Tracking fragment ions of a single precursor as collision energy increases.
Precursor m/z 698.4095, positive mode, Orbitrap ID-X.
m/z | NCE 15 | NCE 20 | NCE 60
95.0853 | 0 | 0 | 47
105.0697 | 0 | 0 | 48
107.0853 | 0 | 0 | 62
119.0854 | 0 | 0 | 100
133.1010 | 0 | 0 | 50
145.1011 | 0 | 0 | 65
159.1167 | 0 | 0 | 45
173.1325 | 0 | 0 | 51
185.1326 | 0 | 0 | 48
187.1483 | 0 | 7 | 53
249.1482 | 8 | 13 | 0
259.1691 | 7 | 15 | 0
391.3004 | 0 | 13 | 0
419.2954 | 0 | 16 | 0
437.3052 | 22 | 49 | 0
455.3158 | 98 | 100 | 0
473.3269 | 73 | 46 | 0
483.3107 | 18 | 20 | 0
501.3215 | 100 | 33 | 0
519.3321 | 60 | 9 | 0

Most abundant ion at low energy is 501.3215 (C30H45O6+); at high energy it is 119.0854 (C9H11+).
1. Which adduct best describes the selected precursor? [M+NH4]+
2. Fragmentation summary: 519.3321 C30H47O7+, 501.3215 C30H45O6+, 483.3107 C30H43O5+, 473.3269 C29H45O5+, 455.3158 C29H43O4+, 437.3052 C29H41O3+, 419.2954 C29H39O2+, 391.3004 C28H39O+
3. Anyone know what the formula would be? C36H56O12
4. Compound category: Terpene glycosides
5. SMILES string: C(O)C1OC(OC(=O)C23CCC(C)C(C)(O)C2C2=CCC4C5(C)CC(O)C(O)C(C)(C(=O)O)C5CCC4(C)C2(C)CC3)C(O)C(O)C1O
6. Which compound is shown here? Suavissimoside R1
7. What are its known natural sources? Rubus rigidus, Rubus ellipticus, Rubus coreanus, Rubus chingii
